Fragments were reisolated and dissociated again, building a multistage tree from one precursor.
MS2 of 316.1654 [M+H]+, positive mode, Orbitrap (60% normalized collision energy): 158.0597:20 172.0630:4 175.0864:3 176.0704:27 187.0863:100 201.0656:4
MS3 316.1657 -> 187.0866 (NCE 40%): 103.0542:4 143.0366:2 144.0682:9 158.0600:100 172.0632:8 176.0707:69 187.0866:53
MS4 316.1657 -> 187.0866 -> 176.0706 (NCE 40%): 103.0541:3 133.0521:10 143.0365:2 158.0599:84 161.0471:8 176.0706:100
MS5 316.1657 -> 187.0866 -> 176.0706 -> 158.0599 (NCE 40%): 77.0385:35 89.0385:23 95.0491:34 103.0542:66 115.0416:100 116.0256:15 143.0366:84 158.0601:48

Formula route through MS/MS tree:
C17H22N3O3+ -(C6H11NO2)-> C11H11N2O+
1. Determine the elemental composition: C17H21N3O3
2. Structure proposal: COc1ccc2ccc(NCC3(C(N)=O)CCOCC3)nc2c1
